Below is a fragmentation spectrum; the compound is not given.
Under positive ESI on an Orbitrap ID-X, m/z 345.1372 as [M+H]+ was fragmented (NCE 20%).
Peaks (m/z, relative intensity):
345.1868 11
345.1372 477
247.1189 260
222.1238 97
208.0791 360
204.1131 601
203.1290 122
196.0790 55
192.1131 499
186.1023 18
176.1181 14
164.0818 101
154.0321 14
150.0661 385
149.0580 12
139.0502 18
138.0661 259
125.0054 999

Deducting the [M+H]+ adduct from the precursor gives 345.1372 - 1.0073 = 344.1299 Da.
Taking C17H20N4O2S from the 36 candidates at 5 ppm (-2.2 ppm error, RDBE 10).
Assign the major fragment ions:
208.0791 C11H14NOS+, loss of C6H7N3O
204.1131 C11H14N3O+, loss of C6H7NOS
192.1131 C10H14N3O+, loss of C7H7NOS
150.0661 C7H8N3O+, loss of C10H13NOS
125.0054 C6H5OS+, loss of C11H16N4O
Substructure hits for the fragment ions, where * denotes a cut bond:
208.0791 *C(C)C1CN(C(=O)c2ccc(C)s2)C1
204.1131 *CC(C*)C(C)NC(=O)c1ccc(C)nn1
125.0054 *C(=O)c1ccc(C)s1
Formula C17H20N4O2S - structure Cc1ccc(C(=O)NC(C)C2CN(C(=O)c3ccc(C)s3)C2)nn1.
